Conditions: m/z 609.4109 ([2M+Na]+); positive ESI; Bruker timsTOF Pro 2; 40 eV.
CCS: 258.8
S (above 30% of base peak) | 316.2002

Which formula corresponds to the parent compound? C16H27N3O2.
